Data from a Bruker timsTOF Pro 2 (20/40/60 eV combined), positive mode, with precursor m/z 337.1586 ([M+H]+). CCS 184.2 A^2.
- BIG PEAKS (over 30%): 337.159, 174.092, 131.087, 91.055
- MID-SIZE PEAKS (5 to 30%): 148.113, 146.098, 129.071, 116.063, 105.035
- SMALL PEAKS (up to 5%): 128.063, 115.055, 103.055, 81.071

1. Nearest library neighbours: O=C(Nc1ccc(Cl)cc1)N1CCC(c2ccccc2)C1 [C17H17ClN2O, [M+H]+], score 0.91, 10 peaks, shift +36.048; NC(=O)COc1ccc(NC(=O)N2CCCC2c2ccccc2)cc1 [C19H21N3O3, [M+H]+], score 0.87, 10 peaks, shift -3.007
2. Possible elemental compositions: C25H20O (-0.3 ppm), C17H24N2O3S (+1.7 ppm), C9H21ClN10O2 (-7.2 ppm); 50 CHNOPSFCl formulas within 10 ppm
3. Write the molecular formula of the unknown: C17H24N2O3S
4. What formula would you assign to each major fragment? 174.092 C11H12NO+; 148.113 C10H14N+; 146.098 C10H12N+; 131.087 C10H11+; 129.071 C10H9+; 116.063 C9H8+; 115.055 C9H7+; 91.055 C7H7+
5. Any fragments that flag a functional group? 91.055 = benzyl/tropylium
6. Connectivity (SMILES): O=C(NCC1CCS(=O)(=O)CC1)N1CCC(c2ccccc2)C1
